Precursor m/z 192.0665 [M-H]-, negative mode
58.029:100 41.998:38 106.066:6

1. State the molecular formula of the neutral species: C10H11NO3
2. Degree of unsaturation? 6
3. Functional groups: carboxylic acid; amide; benzene ring
4. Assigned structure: CC(=O)Nc1cc(C(=O)O)ccc1C
5. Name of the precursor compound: 3-acetamido-4-methylbenzoic acid
6. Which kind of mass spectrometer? Orbitrap ID-X
7. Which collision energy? 60% (normalized)
